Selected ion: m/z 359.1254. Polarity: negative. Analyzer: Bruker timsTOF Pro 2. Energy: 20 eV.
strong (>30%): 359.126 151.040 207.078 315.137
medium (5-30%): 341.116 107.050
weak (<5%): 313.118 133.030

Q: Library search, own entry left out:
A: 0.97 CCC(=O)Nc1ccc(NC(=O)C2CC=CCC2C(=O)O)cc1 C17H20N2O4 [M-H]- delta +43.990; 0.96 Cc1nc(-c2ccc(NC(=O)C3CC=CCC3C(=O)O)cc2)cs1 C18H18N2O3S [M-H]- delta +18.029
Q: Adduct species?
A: [M-H]-
Q: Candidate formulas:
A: C18H20N2O6 (+1.5 ppm), C12H21F4N4O2P (-3.2 ppm), C13H22Cl2N8 (-4.9 ppm), C22H20N2OS (+8.4 ppm), C11H21ClN10S (-9.2 ppm); 97 CHNOPSFCl formulas within 10 ppm
Q: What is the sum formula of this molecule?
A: C18H20N2O6
Q: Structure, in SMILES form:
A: COc1cc(NC(=O)C2CC=CCC2C(=O)O)ccc1N1CCOC1=O
